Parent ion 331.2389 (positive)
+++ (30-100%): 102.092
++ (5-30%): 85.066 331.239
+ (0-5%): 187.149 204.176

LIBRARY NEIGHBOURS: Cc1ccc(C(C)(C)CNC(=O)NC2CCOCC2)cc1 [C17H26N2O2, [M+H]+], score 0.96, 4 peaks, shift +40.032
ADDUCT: [M+H]+
CANDIDATE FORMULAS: C18H35O3P (-2.3 ppm), C20H30N2O2 (+2.7 ppm), C25H30 (-9.5 ppm); 13 CHNOPSFCl formulas within 10 ppm
FORMULA: C20H30N2O2
SMILES: O=C(NCCc1ccc(C2CCCCC2)cc1)NC1CCOCC1
INSTRUMENT: Bruker timsTOF Pro 2
COLLISION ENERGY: 20 eV
CCS: 182.4
